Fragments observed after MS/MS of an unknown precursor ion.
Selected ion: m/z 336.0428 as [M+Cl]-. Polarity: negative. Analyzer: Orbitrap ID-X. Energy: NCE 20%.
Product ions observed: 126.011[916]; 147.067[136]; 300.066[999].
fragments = 300.066 C14H11ClN5O-, 147.067 C7H7N4-, 126.011 C6H5ClN-
formula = C14H12ClN5O
smiles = c1(NC(=O)Nc2ccc(Cl)cc2)ccc2c(c1)nnn2C
